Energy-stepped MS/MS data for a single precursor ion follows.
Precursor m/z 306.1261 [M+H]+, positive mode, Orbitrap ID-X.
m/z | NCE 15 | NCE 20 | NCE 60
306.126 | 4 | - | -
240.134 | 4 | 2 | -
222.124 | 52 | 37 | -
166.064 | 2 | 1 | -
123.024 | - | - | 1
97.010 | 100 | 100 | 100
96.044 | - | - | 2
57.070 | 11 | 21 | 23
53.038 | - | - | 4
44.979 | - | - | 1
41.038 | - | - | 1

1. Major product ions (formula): 222.124 C11H16N3O2+; 97.010 C5H5S+; 57.070 C4H9+
2. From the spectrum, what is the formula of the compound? C15H19N3O2S
3. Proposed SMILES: CC(C)(C)c1noc(C2CC(=O)N(Cc3cccs3)C2)n1
